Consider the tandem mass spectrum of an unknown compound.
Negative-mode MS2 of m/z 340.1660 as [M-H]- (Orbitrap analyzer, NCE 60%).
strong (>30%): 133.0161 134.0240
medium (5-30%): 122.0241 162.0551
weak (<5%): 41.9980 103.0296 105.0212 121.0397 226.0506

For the [M-H]- case the neutral comes to 340.1660 + 1.0073 = 341.1733 Da.
Formula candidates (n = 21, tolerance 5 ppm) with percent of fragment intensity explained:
C13H24N7O2P +1.1 ppm, 99%
C19H23N3O3 -1.9 ppm, 99%
C12H20FN9O2 +2.6 ppm, 99%
Fragment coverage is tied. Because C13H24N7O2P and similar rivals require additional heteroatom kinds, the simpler C19H23N3O3 is chosen (-1.9 ppm; RDBE 10).
Formulas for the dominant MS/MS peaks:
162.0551 C9H8NO2-, loss of C10H14N2O
105.0212 C6H3NO-, loss of C13H19N2O2
Fragment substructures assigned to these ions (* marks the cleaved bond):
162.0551 *N=Cc1ccc(O*)c(OCC)c1
105.0212 *C(=O)c1cccnc1
Structure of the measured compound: N'-(4-butoxy-3-ethoxybenzylidene)nicotinohydrazide, C19H23N3O3, CCCCOc1ccc(C=NNC(=O)c2cccnc2)cc1OCC.
